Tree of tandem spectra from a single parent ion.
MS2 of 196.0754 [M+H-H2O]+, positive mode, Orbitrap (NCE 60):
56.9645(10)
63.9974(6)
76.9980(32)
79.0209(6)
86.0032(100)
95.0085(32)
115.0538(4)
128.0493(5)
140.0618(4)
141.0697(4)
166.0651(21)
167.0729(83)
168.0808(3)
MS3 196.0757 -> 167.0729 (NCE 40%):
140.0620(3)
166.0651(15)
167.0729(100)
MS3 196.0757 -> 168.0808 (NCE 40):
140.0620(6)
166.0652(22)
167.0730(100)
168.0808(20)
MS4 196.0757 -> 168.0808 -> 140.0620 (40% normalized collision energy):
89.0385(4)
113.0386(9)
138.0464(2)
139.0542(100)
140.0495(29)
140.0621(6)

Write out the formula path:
C13H10NO+ -(CHO)-> C12H9N+
C13H10NO+ -(CO)-> C12H10N+ -(CH2N)-> C11H8+
Provide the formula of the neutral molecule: C13H11NO2. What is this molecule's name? 1-(isoquinolin-1-yl)cyclopropane-1-carboxylic acid. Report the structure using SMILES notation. c1(C2(C(=O)O)CC2)nccc2ccccc12.
